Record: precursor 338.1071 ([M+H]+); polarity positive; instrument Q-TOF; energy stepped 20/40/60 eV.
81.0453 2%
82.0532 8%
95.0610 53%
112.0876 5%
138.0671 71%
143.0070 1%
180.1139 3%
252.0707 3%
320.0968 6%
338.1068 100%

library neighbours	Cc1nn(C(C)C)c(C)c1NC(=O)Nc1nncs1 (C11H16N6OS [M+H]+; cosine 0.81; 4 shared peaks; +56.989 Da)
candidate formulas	C16H17ClFN3O2 (+1.5 ppm), C13H21ClFN3O2S (-8.5 ppm), C12H13ClFN9 (+9.4 ppm); 72 CHNOPSFCl formulas within 10 ppm
formula	C16H17ClFN3O2
rdbe	9
groups	amide, benzene ring, imidazole, aryl fluoride, aryl chloride
smiles	Fc1cc(C2OCCC2C(=O)NCCc2ncc[nH]2)ccc1Cl
